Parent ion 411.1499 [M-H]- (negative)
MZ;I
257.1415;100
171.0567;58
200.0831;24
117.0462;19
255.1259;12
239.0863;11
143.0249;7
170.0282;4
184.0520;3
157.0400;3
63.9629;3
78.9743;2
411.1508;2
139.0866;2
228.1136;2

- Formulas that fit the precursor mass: C21H24N4O3S (+0.6 ppm), C21H22ClFN6 (-1.6 ppm), C15H30FN4O2PS2 (+9.7 ppm); 158 CHNOPSFCl formulas within 10 ppm
- Give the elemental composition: C21H24N4O3S
- Equivalents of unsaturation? 12
- Give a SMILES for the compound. N#Cc1ccc(NC(=O)CCN2CCN(S(=O)(=O)Cc3ccccc3)CC2)cc1
- Annotated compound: N-(4-cyanophenyl)-3-(4-phenylmethanesulfonylpiperazin-1-yl)propanamide
- Which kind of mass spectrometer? Bruker timsTOF Pro 2
- Energy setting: 40 eV
- Collision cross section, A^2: 194.1
